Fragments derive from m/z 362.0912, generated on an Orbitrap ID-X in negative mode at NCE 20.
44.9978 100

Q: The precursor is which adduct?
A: [M+Cl]-
Q: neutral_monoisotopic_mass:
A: 327.1219
Q: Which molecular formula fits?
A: C17H17N3O4
Q: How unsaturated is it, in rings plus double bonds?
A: 11
Q: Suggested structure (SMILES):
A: O=C(Cc1coc2ccccc12)NC1(c2ncon2)CCOCC1
